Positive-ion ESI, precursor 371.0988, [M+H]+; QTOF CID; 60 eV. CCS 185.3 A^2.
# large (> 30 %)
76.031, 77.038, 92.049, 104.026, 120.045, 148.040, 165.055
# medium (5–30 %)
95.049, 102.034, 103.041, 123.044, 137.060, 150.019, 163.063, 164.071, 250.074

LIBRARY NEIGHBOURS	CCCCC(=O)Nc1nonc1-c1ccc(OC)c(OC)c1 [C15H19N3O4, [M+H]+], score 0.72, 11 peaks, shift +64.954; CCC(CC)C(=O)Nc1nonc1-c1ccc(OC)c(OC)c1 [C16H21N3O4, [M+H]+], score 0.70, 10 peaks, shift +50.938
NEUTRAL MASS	370.0913
FORMULA	C17H14N4O6
GROUPS	amide; methoxy; nitro; benzene ring
SMILES	COc1ccc(-c2nonc2NC(=O)c2cccc([N+](=O)[O-])c2)cc1OC
